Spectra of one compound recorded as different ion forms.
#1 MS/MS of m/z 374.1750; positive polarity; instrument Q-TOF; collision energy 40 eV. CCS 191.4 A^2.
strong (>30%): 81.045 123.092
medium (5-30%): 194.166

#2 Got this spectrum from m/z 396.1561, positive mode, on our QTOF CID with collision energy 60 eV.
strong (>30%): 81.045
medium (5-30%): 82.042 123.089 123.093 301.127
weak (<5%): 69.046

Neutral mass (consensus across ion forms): 373.1677 from 374.1750 as [M+H]+, 373.1669 from 396.1561 as [M+Na]+
{"formula": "C19H24ClN5O", "fragments": "from the [M+Na]+ precursor, 123.093 C7H11N2+; 81.045 C4H5N2+; 69.046 C3H5N2+", "smiles": "CCCN(Cc1ccn(C(C)C)n1)Cc1nnc(-c2ccccc2Cl)o1"}
